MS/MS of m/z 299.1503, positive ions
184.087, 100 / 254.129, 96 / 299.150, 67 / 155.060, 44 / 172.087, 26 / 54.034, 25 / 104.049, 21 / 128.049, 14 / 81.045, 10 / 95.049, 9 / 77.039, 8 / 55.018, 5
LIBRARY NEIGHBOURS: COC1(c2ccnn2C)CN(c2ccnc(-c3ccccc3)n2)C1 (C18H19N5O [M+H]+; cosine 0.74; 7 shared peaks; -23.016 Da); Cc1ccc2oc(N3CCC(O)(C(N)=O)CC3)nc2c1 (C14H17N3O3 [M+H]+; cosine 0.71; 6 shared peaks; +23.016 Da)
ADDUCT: [M+H]+
CANDIDATE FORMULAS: C16H18N4O2 (+0.2 ppm), C16H26OS2 (+1.7 ppm), C13H27FO2S2 (-2.1 ppm), C11H19ClN8 (+3.0 ppm), C13H19FN4O3 (-3.7 ppm); 14 CHNOPSFCl formulas within 5 ppm
FORMULA: C16H18N4O2
NEUTRAL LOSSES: CH3NO (formamide (or NH3 + CO)) to 254.129
DIAGNOSTIC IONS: 77.039 = phenyl
RDBE: 10
SMILES: NC(=O)C1(O)CCN(c2ccnc(-c3ccccc3)n2)CC1
NAME: 4-hydroxy-1-(2-phenylpyrimidin-4-yl)piperidine-4-carboxamide
INSTRUMENT: Orbitrap ID-X, MSn scans merged into one pseudo-MS2
COLLISION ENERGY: stepped or merged NCE 20/40/45/60
